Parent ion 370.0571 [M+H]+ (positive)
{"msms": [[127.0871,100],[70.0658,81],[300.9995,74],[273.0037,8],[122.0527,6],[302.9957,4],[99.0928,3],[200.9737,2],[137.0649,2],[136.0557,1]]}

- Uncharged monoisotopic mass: 369.0488
- Candidate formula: C15H17BrFN3O2
- Main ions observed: 300.9995 C11H11BrFN2O2+, 127.0871 C6H11N2O+, 70.0658 C4H8N+
- Assigned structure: O=C1CN(C(=O)NCCc2cc(Br)ccc2F)CN1C1CC1
- MS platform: Bruker timsTOF Pro 2
- Collision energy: 20/40/60 eV combined
- CCS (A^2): 178.0
